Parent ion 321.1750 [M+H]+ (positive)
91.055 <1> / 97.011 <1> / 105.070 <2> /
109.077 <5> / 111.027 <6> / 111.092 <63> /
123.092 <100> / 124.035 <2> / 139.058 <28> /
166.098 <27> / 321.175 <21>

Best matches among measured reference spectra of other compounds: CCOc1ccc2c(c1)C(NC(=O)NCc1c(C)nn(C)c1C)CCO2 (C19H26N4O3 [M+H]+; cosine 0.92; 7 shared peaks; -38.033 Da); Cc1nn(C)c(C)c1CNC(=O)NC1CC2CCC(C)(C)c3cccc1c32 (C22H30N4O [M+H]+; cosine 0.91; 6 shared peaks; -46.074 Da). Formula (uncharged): C16H24N4OS. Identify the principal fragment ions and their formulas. 166.098 C8H12N3O+; 139.058 C8H11S+; 123.092 C7H11N2+; 111.092 C6H11N2+; 111.027 C6H7S+; 109.077 C6H9N2+. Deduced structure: Cc1cc(C(C)NC(=O)NCc2c(C)nn(C)c2C)c(C)s1. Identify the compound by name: 1-[1-(2,5-dimethylthiophen-3-yl)ethyl]-3-[(1,3,5-trimethyl-1H-pyrazol-4-yl)methyl]urea. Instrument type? Bruker timsTOF Pro 2. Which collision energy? stepped 20/40/60 eV. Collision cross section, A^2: 177.6.
